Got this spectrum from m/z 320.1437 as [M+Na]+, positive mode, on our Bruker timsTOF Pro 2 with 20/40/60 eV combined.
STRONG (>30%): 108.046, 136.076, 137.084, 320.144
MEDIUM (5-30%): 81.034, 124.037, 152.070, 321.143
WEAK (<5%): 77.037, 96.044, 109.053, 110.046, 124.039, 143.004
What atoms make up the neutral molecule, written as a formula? C16H21F2NO2. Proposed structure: COCCC1(CNC(=O)c2cc(F)ccc2F)CCCC1.
